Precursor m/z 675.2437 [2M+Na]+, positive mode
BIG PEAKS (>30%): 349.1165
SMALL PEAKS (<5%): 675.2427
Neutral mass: 326.1267. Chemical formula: C18H18N2O4. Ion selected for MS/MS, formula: C36H36N4NaO8+. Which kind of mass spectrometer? Bruker timsTOF Pro 2. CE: 20 eV. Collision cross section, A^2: 266.5.
